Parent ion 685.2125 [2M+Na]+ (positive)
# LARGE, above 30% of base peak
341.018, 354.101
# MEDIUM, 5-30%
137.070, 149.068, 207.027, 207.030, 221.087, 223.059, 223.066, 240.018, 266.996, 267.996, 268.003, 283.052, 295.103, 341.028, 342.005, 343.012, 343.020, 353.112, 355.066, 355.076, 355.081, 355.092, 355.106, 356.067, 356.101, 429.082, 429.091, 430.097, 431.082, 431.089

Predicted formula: C15H17N5O2S
Any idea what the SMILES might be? C1CN(C(=O)Nc2nnc(Cc3ccccc3)s2)CC1C(N)=O
MS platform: Bruker timsTOF Pro 2
CE: 40 eV
Collision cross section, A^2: 240.7
